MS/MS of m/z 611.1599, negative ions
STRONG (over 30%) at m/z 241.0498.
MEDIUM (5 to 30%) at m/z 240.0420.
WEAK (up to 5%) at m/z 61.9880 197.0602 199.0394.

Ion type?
[M+HCOO]-
Candidate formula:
C26H30O14
What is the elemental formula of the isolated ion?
C27H31O16-
Compound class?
Phenylpropanoids and polyketides / 2-arylbenzofuran flavonoids
Classify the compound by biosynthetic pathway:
Shikimates and Phenylpropanoids; Isoflavonoids
State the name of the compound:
Mulberroside F
Candidate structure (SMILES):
OCC1OC(Oc2cc(O)cc(-c3cc4ccc(OC5OC(CO)C(O)C(O)C5O)cc4o3)c2)C(O)C(O)C1O
Best-known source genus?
Morus
Instrument:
Orbitrap ID-X
CE:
NCE 60
